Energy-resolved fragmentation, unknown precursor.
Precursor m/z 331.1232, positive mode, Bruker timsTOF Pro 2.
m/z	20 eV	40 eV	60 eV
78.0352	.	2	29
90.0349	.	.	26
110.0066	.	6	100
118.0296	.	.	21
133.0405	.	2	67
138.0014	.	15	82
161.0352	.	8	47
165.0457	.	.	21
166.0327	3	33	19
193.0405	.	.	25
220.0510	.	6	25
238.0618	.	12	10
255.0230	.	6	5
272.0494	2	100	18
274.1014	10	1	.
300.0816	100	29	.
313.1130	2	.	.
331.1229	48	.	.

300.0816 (C15H14N3O2S+) is most intense at low collision energy but is overtaken by 110.0066 (C5H4NS+) at high collision energy.
Question: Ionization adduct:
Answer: [M+H]+
Question: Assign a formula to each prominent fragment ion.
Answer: 300.0816 C15H14N3O2S+; 274.1014 C14H16N3OS+; 272.0494 C13H10N3O2S+; 238.0618 C13H8N3O2+; 220.0510 C13H6N3O+; 193.0405 C12H5N2O+; 166.0327 C8H8NOS+; 165.0457 C11H5N2+
Question: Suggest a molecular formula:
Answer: C16H18N4O2S
Question: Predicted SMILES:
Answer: CCSc1ccc(C(=O)Nc2cccc(NC(=O)NC)c2)cn1
Question: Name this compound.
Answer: 6-(ethylsulfanyl)-N-{3-[(methylcarbamoyl)amino]phenyl}pyridine-3-carboxamide
